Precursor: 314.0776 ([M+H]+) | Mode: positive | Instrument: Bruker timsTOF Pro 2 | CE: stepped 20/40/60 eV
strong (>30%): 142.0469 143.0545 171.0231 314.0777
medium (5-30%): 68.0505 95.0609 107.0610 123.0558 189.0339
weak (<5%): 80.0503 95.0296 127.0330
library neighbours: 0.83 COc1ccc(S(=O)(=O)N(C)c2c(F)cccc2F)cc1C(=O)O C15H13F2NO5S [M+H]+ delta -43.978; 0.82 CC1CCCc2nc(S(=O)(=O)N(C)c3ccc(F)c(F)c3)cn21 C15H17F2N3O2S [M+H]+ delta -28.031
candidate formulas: C11H7F4N7 (+1.3 ppm), C13H13F2N3O2S (+2.1 ppm), C10H17ClF5NS (+4.1 ppm), C8H14ClF2N7S (+4.9 ppm), C11H12F5N3S (+9.9 ppm); 58 CHNOPSFCl formulas within 10 ppm
formula: C13H13F2N3O2S
name: N-(2,5-difluorophenyl)-N-methyl-5H,6H,7H-pyrrolo[1,2-a]imidazole-3-sulfonamide
smiles: CN(c1cc(F)ccc1F)S(=O)(=O)c1cnc2n1CCC2
